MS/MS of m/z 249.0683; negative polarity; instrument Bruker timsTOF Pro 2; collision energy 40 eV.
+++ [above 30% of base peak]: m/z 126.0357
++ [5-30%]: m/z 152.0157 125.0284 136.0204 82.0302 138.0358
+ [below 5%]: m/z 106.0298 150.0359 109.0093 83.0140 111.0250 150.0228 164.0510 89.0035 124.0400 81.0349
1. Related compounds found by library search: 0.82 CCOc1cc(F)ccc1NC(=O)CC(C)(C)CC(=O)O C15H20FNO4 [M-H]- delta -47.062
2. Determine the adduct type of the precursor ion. [M-H]-
3. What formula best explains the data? C12H11FN2O3
4. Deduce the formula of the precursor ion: C12H10FN2O3-
5. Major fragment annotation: 152.0157 C7H3FNO2-, 136.0204 C7H3FNO-, 126.0357 C6H5FNO-, 125.0284 C6H4FNO-, 82.0302 C4H4NO-
6. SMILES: Cc1cc(CC(=O)Nc2cc(F)ccc2O)no1
